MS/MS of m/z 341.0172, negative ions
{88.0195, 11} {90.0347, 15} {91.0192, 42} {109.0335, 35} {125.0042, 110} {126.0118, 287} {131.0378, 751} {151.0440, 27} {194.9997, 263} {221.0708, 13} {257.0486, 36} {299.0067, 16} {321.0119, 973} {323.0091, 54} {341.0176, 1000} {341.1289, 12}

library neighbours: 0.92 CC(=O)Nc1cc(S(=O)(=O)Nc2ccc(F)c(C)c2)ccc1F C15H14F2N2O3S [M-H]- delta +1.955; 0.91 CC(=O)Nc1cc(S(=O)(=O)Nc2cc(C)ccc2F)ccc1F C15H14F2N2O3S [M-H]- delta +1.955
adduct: [M-H]-
candidate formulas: C14H12ClFN2O3S (+1.0 ppm), C17H8ClF5 (+2.9 ppm), C12H8F2N4O4S (+3.1 ppm), C12H9ClF2N6S (-6.2 ppm), C13H7N6O4P (-6.3 ppm); 139 CHNOPSFCl formulas within 10 ppm
formula: C14H12ClFN2O3S
fragments: 321.0119 C14H10ClN2O3S-; 126.0118 C6H5ClN-
rdbe: 9
groups: amide; aniline nitrogen; sulfonamide; benzene ring; aryl fluoride; aryl chloride
smiles: CC(=O)Nc1cc(S(=O)(=O)Nc2cccc(Cl)c2)ccc1F
instrument: Bruker timsTOF Pro 2
collision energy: 20/40/60 eV combined
ccs: 170.8
